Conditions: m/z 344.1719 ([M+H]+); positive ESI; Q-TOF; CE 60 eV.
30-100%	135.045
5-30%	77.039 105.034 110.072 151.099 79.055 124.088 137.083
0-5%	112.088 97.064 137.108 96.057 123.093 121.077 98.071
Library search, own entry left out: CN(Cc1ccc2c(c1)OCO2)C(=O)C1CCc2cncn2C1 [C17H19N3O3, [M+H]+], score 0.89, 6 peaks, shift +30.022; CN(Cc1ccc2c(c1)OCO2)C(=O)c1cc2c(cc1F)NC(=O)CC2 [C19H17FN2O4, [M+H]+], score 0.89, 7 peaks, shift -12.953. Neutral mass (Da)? 343.1644. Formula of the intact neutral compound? C17H21N5O3. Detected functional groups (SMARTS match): amide; tertiary amine; benzene ring. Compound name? N-[(1,3-dioxaindan-5-yl)methyl]-2-{3-ethyl-5H,6H,7H,8H-[1,2,4]triazolo[4,3-a]pyrazin-7-yl}acetamide. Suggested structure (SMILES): n12c(CC)nnc1CN(CC(=O)NCc1ccc3c(c1)OCO3)CC2.
